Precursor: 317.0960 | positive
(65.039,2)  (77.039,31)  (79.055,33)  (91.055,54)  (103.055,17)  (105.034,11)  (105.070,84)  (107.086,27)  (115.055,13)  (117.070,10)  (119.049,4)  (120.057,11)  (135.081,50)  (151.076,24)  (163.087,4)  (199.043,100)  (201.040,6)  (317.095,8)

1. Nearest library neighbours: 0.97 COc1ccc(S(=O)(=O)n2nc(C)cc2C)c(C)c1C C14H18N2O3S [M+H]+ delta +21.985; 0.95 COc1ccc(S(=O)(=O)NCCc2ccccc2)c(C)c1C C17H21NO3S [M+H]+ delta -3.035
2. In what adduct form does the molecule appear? [M+H]+
3. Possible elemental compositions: C10H15F3N2O6 (+1.6 ppm), C16H16N2O3S (+1.8 ppm), C21H13FO2 (-3.9 ppm), C17H17O4P (+7.2 ppm); 64 CHNOPSFCl formulas within 10 ppm
4. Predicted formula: C16H16N2O3S
5. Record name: 1-(4-methoxy-2,3-dimethylbenzenesulfonyl)-1H-1,3-benzodiazole
6. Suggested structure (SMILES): O=S(=O)(c1ccc(OC)c(C)c1C)n1cnc2ccccc21
7. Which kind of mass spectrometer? Bruker timsTOF Pro 2
8. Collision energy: stepped 20/40/60 eV
9. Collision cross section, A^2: 169.1
